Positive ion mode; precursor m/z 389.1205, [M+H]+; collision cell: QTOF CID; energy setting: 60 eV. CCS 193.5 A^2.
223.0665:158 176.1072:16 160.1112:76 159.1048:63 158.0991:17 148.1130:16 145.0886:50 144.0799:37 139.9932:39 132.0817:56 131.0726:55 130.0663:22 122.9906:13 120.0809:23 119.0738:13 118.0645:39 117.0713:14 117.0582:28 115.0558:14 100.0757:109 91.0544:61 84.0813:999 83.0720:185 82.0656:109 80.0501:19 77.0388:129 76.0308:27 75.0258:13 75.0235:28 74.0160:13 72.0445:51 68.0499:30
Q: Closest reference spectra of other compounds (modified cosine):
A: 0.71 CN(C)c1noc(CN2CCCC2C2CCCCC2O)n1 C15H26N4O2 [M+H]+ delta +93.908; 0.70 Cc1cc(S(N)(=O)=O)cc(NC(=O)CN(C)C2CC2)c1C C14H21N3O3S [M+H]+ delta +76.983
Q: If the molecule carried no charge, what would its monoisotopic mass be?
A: 388.1127
Q: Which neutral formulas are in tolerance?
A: C12H12F4N10O (+0.1 ppm), C24H20O3S (-0.2 ppm), C14H18F2N6O3S (+0.8 ppm), C16H24N2O5S2 (+1.4 ppm), C10H25N6O4PS2 (+4.1 ppm); 163 CHNOPSFCl formulas within 10 ppm
Q: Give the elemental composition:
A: C16H24N2O5S2
Q: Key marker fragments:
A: 84.0813 = tetrahydropyridinium (piperidine type), 77.0388 = phenyl
Q: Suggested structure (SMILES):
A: O=S(=O)(c1ccc(S(=O)(=O)N2CCC(CO)C2)cc1)N1CCCCC1
Q: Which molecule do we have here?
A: {1-[4-(piperidine-1-sulfonyl)benzenesulfonyl]pyrrolidin-3-yl}methanol
